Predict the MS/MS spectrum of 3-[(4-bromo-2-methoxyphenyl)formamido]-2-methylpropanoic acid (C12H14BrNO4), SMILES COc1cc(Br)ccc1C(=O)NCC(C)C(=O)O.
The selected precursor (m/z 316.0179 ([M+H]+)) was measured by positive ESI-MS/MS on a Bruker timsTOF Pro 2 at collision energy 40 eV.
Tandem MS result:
INTENSE	212.955
MODERATE	154.950 / 169.937
FAINT	182.949 / 197.932
CCS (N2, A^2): 161.4
